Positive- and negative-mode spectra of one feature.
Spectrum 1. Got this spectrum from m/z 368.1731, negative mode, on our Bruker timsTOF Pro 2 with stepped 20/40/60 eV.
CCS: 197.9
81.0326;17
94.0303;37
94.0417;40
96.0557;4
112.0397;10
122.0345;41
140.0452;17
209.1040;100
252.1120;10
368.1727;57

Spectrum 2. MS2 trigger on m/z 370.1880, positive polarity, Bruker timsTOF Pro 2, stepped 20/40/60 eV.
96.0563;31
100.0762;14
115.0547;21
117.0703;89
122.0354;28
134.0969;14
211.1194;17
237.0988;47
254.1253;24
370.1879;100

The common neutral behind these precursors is 369.1804 from 368.1731 as [M-H]-; 369.1807 from 370.1880 as [M+H]+.
Question: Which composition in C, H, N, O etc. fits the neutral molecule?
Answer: C19H23N5O3
Question: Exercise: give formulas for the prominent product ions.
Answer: from the [M-H]- precursor, 209.1040 C9H13N4O2-; 122.0345 C5H4N3O-; 94.0417 C4H4N3-; 94.0303 C5H4NO-; 81.0326 C5H5O-
Question: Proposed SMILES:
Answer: O=C(Nc1ccn(CC(=O)N2CCOCC2)n1)NC1Cc2ccccc2C1
